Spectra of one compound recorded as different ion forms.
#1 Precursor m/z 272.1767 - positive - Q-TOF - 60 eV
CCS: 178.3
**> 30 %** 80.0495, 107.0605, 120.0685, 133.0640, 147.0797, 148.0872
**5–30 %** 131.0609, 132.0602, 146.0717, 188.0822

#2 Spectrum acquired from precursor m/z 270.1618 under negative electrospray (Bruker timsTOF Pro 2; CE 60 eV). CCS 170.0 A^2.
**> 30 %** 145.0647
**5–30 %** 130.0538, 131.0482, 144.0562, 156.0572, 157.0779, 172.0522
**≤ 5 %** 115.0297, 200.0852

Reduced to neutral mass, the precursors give 271.1694 from 272.1767 as [M+H]+, 271.1691 from 270.1618 as [M-H]-.
{"formula": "C16H21N3O", "fragments": "from the [M-H]- precursor, 172.0522 C9H6N3O-; 156.0572 C9H6N3-; 144.0562 C8H6N3-; 130.0538 C8H6N2-; 115.0297 C7H3N2-", "smiles": "Cc1nc2cc(NC(=O)CCC3CCCC3)ccc2[nH]1", "name": "3-cyclopentyl-N-(2-methyl-1H-1,3-benzodiazol-5-yl)propanamide"}
